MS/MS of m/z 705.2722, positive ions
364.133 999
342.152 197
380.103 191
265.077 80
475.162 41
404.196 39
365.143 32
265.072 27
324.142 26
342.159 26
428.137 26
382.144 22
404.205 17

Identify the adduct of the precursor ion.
[2M+Na]+
Which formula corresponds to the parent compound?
C20H20FNO3
MS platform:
Bruker timsTOF Pro 2
Collision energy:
stepped 20/40/60 eV
Collision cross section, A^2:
238.1
